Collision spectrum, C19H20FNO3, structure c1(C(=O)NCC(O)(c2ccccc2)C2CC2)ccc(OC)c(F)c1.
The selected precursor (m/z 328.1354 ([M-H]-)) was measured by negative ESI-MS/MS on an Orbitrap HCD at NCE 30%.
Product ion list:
mz 95.030 abund 0.23; mz 123.044 abund 0.22; mz 125.040 abund 0.30; mz 166.030 abund 0.10; mz 168.046 abund 0.14; mz 182.061 abund 0.58; mz 250.087 abund 1.00; mz 328.134 abund 0.18
